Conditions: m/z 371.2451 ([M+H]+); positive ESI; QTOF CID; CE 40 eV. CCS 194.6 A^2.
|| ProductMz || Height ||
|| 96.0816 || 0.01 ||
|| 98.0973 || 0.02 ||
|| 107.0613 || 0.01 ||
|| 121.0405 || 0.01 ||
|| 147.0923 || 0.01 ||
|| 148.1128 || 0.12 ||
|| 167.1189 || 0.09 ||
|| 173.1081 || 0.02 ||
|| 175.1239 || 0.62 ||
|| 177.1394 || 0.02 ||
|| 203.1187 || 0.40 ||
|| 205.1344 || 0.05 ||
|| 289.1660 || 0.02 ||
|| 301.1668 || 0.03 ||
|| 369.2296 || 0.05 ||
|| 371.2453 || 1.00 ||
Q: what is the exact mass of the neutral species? 370.2369. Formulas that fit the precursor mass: C11H31FN10OS (-2.4 ppm), C21H30N4O2 (+2.6 ppm), C15H32F2N4O4 (-3.6 ppm), C13H34N6O4S (+4.3 ppm), C16H31ClN8 (+4.9 ppm); 36 CHNOPSFCl formulas within 10 ppm. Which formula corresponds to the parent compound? C21H30N4O2. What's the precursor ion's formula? C21H31N4O2+. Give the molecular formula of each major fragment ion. 205.1344 C12H17N2O+; 203.1187 C12H15N2O+; 175.1239 C11H15N2+; 167.1189 C9H15N2O+. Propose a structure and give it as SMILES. CC1CCCN(c2cc(C(=O)N3CCC4(CCN(C)C4=O)CC3)ccn2)C1.
